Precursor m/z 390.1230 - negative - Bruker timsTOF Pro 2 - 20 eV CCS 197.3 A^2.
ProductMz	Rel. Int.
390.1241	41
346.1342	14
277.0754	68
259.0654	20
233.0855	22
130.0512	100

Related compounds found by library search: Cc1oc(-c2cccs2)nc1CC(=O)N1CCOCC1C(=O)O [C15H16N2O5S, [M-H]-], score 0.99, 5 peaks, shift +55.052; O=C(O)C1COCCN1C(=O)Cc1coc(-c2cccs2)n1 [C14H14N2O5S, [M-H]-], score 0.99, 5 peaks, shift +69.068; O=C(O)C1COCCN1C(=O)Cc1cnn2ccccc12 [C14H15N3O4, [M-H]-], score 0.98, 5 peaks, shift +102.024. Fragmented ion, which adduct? [M-H]-. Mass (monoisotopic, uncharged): 391.1299. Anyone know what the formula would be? C19H22ClN3O4. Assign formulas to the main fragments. 346.1342 C18H21ClN3O2-, 259.0654 C14H12ClN2O-, 233.0855 C13H14ClN2-, 130.0512 C5H8NO3-. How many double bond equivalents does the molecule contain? 10. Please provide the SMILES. Cc1ccc(-n2nc(C)c(CC(=O)N3CCOCC3C(=O)O)c2C)cc1Cl. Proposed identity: 4-{2-[1-(3-chloro-4-methylphenyl)-3,5-dimethyl-1H-pyrazol-4-yl]acetyl}morpholine-3-carboxylic acid.
